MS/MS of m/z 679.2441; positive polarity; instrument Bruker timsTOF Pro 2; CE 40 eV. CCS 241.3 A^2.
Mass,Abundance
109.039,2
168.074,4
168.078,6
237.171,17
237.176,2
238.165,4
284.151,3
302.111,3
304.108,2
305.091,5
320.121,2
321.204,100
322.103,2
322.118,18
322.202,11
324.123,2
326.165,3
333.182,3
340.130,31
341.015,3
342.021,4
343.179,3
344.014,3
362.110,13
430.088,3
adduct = [2M+H]+
formula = C16H16F3N3O2
smiles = Cc1cc(C(=O)N2CC(O)CC2c2ccccc2C(F)(F)F)[nH]n1
name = 1-(3-methyl-1H-pyrazole-5-carbonyl)-5-[2-(trifluoromethyl)phenyl]pyrrolidin-3-ol
